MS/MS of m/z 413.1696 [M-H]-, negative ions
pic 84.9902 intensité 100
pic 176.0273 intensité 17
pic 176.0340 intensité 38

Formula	C20H25F3N2O4
Precursor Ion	C20H24F3N2O4-
Smiles	O=C(CC1(CC(=O)N2CCOCC2)CCCC1)Nc1ccc(OC(F)(F)F)cc1
Instrument	Bruker timsTOF Pro 2
Collision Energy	60 eV
Ccs	205.7
